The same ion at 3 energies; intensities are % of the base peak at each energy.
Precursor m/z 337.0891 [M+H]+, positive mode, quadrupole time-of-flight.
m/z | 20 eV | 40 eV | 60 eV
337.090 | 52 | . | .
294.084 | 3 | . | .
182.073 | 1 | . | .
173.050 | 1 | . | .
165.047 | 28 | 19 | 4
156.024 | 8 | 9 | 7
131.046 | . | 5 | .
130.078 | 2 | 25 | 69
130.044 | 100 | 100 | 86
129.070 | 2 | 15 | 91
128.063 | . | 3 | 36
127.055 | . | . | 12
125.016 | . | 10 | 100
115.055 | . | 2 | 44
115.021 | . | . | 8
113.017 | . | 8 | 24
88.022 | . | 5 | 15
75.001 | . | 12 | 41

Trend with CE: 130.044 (C4H8N3S+) dominant early, 125.016 (C7H6Cl+) dominant late.
Fragments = 165.047 C10H10Cl+, 130.078 C10H10+, 130.044 C4H8N3S+, 129.070 C10H9+, 128.063 C10H8+, 127.055 C10H7+, 125.016 C7H6Cl+, 115.055 C9H7+
Formula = C15H17ClN4OS
Smiles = CCc1nnc(NC(=O)NC(c2ccc(Cl)cc2)C2CC2)s1
